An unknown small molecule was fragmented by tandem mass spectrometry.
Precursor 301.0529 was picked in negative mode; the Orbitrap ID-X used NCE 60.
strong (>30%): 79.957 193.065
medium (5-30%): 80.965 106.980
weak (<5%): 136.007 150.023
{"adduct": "[M-H]-", "formula": "C8H18N2O6S2", "smiles": "O=S(=O)(O)CCN1CCN(CCS(=O)(=O)O)CC1", "name": "PIPES"}
